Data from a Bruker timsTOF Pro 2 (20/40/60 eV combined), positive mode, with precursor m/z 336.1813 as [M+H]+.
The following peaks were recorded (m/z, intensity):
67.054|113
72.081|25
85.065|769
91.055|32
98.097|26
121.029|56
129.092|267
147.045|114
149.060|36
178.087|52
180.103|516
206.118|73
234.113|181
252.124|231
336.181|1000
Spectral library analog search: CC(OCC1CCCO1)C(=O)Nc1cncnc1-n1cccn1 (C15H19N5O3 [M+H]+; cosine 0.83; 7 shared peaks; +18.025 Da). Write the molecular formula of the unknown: C18H25NO5. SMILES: O1CC(CN(C)C(=O)C(C)OCC2CCCO2)Oc2ccccc21.
